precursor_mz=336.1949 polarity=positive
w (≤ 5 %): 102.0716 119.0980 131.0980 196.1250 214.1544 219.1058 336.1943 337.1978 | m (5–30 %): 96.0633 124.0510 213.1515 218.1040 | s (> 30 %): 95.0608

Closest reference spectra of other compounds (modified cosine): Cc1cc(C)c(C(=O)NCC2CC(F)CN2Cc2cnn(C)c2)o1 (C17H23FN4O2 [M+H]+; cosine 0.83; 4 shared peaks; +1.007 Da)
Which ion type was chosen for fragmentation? [M+H]+
What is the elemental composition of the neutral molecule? C15H22FN7O
Best-matching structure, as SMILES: n1cc(CN2CC(F)CC2CNC(=O)Nc2ccnn2C)cn1C
Which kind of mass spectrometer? Bruker timsTOF Pro 2
Which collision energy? 20/40/60 eV combined
Collision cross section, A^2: 180.4
